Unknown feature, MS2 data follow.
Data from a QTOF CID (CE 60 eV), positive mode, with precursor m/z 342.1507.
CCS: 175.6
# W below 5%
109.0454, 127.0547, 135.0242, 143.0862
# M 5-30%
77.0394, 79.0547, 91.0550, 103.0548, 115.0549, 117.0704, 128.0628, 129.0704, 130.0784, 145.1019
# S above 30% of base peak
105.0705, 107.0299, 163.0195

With [M+H]+ as the ion type, we get M = 342.1507 - 1.0073 = 341.1434.
Elemental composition C20H20FNO3 (+2.1 ppm, RDBE 11), picked from 51 formulas within 10 ppm.
Main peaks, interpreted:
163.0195 C9H4FO2+, loss of C11H17NO
129.0704 C10H9+, loss of C10H12FNO3
107.0299 C7H4F+, loss of C13H17NO3
103.0548 C8H7+, loss of C12H14FNO3
79.0547 C6H7+, loss of C14H14FNO3
Matched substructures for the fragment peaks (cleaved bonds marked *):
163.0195 *C(=O)c1cc2cccc(F)c2o1
103.0548 *Cc1ccc(C)cc1
79.0547 *c1ccc(*)cc1
ID: Cc1ccc(CC(CO)CNC(=O)c2cc3cccc(F)c3o2)cc1  FORMULA: C20H20FNO3
